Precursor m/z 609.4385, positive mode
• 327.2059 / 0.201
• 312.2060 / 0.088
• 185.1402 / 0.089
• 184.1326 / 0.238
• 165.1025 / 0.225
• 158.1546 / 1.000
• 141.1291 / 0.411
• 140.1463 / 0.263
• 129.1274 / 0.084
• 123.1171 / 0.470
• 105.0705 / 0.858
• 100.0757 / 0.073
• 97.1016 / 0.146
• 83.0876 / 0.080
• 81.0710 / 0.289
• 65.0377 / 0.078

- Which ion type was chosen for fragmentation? [2M+H]+
- Predicted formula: C18H28N2O2
- Elemental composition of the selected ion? C36H57N4O4+
- Structural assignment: Cc1ccccc1CNC(=O)NCC1CCCOC1C(C)C
- MS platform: Bruker timsTOF Pro 2
- Energy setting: 60 eV
- Collision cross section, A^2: 251.7
